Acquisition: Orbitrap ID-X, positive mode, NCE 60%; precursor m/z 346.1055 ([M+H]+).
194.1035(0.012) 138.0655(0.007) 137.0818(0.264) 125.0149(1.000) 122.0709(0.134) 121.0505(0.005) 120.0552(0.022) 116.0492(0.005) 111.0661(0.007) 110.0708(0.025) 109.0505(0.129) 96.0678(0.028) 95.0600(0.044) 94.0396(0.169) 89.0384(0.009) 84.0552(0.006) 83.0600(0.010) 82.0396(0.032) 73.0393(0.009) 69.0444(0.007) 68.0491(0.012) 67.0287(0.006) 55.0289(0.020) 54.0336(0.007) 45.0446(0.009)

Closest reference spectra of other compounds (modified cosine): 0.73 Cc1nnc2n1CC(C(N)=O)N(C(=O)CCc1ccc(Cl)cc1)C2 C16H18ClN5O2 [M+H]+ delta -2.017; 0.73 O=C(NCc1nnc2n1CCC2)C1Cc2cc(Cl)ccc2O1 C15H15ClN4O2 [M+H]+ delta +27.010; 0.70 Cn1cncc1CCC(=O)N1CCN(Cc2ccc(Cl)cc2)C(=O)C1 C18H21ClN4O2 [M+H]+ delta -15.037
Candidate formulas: C12H14F3N7S (-0.4 ppm), C15H24NO2PS2 (-1.1 ppm), C13H22ClF2NO3S (+1.5 ppm), C9H12F5N7O2 (+2.8 ppm), C16H16ClN5O2 (-3.0 ppm); 42 CHNOPSFCl formulas within 5 ppm
What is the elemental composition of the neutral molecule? C16H16ClN5O2
Which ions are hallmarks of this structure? 125.0149 = chlorobenzyl
Deduced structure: CCn1cc(-c2noc(CNC(=O)Cc3ccccc3Cl)n2)cn1
